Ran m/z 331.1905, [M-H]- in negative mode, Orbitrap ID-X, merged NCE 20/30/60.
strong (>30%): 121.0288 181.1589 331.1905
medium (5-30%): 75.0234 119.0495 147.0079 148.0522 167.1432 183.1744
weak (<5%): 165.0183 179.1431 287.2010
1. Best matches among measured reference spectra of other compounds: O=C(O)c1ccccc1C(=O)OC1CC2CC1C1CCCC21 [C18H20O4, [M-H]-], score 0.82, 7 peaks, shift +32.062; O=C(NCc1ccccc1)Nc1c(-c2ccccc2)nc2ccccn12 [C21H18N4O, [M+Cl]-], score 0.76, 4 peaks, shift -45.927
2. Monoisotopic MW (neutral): 332.1988
3. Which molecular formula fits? C20H28O4
4. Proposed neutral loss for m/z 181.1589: C8H6O3
5. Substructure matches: carboxylic acid; ester; benzene ring
6. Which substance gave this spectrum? 2-{[1-(4-butylcyclohexyl)ethoxy]carbonyl}benzoic acid
7. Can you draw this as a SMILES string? CCCCC1CCC(C(C)OC(=O)c2ccccc2C(=O)O)CC1
